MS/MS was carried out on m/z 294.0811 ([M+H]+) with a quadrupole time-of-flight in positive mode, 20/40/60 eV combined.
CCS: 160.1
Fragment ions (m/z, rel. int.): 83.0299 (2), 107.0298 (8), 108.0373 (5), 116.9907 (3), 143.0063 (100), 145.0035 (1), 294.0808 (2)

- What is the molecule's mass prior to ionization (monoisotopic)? 293.0731
- Calculated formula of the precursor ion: C14H14ClFN3O+
- Which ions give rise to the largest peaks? 143.0063 C7H5ClF+; 108.0373 C7H5F+; 107.0298 C7H4F+
- Note: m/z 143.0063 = C7H5ClF+
- Seeing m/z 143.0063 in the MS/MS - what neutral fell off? C7H9N3O
- So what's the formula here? C14H13ClFN3O
- Ring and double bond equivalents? 9
- What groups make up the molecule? amide, benzene ring, aryl fluoride, aryl chloride
- Which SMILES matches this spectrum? c1(F)cccc(Cl)c1CN(C)C(=O)c1cnc(C)cn1
